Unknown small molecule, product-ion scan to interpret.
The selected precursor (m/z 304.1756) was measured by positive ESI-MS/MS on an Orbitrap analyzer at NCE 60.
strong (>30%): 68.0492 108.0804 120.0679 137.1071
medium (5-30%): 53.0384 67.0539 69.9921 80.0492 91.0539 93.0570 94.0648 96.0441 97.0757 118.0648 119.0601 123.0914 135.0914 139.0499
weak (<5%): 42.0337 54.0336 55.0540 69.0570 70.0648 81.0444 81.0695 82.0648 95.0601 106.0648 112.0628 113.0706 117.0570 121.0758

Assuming [M+H]+, what neutral mass results? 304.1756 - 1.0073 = 303.1683 Da.
9 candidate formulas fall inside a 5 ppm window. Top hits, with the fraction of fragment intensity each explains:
C14H25NO6 +0.4 ppm, 55%
C10H22ClN9 -1.1 ppm, 78%
C15H21N5O2 -4.0 ppm, 100%
C13H20F3N5 +4.1 ppm, 85%
C15H26FNO2S +4.9 ppm, 58%
Note: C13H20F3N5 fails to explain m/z 139.0499, but C15H21N5O2 accounts for it as C6H7N2O2+.
We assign C15H21N5O2, which fits the MS/MS peaks best (-4.0 ppm; RDBE = 8).
Consistent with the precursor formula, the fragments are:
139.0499 C6H7N2O2+, loss of C9H15N3
137.1071 C8H13N2+, loss of C7H9N3O2
135.0914 C8H11N2+, loss of C7H11N3O2
120.0679 C7H8N2+, loss of C8H14N3O2
118.0648 C8H8N+, loss of C7H14N4O2
96.0441 C5H6NO+, loss of C10H16N4O
68.0492 C4H6N+, loss of C11H16N4O2
Substructure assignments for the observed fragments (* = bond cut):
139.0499 *C(=O)Nc1nc(C)c(C)o1
137.1071 *Cc1cnc(C(C)C)nc1
135.0914 *Cc1cnc(C(C)C)nc1
120.0679 *c1cnc(C(C)C)nc1
Confirmed: Cc1nc(NC(=O)N(C)Cc2cnc(C(C)C)nc2)oc1C (C15H21N5O2).
